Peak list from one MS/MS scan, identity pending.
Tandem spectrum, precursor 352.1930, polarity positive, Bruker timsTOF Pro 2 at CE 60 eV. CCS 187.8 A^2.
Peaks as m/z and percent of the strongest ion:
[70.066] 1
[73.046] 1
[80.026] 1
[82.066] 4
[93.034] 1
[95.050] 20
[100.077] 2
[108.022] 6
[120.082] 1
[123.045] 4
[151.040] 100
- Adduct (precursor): [M+H]+
- Elemental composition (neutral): C19H26FNO4
- Annotation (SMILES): COc1ccc(C(=O)N2CCC(F)(CO)C2)c(OC2CCCCC2)c1
